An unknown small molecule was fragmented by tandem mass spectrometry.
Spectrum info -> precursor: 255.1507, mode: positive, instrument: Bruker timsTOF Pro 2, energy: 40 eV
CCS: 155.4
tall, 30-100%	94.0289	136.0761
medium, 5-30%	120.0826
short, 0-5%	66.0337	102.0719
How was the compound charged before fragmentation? [M+H]+
Which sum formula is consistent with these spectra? C13H19FN2O2
Write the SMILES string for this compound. CC(C)n1cccc1C(=O)N1CC(F)CC1CO
Compound: [(2S,4S)-4-fluoro-1-[1-(propan-2-yl)-1H-pyrrole-2-carbonyl]pyrrolidin-2-yl]methanol
